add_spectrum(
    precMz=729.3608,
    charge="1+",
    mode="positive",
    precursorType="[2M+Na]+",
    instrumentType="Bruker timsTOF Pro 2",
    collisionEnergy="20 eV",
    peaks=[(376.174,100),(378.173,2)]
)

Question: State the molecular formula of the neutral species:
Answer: C19H23N5O2
Question: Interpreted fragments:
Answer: 376.174 C19H23N5NaO2+
